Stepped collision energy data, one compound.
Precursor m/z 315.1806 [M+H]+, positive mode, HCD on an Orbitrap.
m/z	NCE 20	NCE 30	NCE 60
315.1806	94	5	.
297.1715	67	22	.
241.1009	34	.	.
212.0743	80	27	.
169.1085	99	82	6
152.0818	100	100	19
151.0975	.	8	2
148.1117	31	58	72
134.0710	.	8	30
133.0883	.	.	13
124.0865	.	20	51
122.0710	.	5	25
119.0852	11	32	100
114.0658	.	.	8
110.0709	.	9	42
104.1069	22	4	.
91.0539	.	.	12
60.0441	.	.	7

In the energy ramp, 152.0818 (C7H10N3O+) starts as the base peak and 119.0852 (C9H11+) ends as it.
Formula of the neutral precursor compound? C17H22N4O2. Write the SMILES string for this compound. Cc1nc(C2COCC2NC(=O)Cc2ccc(C)c(C)c2)n[nH]1.
